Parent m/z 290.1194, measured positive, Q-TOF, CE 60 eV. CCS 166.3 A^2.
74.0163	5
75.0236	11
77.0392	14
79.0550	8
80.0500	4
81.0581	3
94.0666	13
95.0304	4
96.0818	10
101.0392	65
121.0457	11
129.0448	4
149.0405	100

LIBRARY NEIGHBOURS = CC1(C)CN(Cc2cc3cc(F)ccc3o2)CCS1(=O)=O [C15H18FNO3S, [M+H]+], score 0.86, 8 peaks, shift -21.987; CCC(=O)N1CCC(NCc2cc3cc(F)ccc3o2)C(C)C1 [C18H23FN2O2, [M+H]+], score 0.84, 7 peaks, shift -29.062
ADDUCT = [M+H]+
NEUTRAL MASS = 289.1114
FORMULA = C16H16FNO3
SMILES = c1cc(F)cc2occ(CC(=O)N3CC(O)C4(CC4)C3)c12
